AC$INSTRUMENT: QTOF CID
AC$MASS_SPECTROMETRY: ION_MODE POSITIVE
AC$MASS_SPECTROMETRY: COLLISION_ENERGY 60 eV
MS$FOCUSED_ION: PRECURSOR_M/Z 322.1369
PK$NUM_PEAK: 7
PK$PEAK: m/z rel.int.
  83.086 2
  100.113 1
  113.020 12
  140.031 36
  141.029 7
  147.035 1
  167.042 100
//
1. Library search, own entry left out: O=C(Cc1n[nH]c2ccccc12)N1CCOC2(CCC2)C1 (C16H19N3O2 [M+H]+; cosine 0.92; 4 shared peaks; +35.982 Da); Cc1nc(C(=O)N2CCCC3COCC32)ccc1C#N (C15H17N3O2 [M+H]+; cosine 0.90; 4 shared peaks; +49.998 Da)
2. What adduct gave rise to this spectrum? [M+H]+
3. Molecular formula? C16H17F2N3O2
4. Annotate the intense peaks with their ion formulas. 167.042 C8H5F2N2+
5. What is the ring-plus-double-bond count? 9
6. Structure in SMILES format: CC1(C)CCCN1C(=O)Cn1c(=O)cnc2cc(F)c(F)cc21
